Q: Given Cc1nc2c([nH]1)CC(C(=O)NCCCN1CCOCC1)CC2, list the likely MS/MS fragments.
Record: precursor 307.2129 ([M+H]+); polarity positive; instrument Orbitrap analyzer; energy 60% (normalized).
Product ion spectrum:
pico m/z 135.0916, int. 100 = C8H11N2+;
pico m/z 112.0756, int. 47 = C6H10NO+;
pico m/z 192.1131, int. 26 = C10H14N3O+;
pico m/z 220.1445, int. 15 = C12H18N3O+;
pico m/z 94.0650, int. 15 = C6H8N+;
pico m/z 163.0866, int. 11 = C9H11N2O+;
pico m/z 84.0443, int. 6 = C4H6NO+;
pico m/z 128.1069, int. 5 = C7H14NO+;
pico m/z 109.0759, int. 5 = C6H9N2+;
pico m/z 162.1026, int. 4 = C9H12N3+;
pico m/z 100.0756, int. 4 = C5H10NO+;
pico m/z 122.0599, int. 4 = C7H8NO+;
pico m/z 55.0178, int. 3 = C3H3O+;
pico m/z 67.0541, int. 3 = C5H7+;
pico m/z 133.0759, int. 3 = C8H9N2+
